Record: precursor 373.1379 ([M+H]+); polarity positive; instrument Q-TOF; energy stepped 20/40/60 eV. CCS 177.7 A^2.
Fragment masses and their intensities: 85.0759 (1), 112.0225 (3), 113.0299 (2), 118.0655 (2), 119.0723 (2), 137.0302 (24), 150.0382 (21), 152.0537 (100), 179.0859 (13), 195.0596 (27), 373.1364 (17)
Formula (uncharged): C15H24N4O3S2. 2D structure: s1cc(C)nc1C(NC(=O)N1CCN(S(C)(=O)=O)C(C)C1)C1CC1.
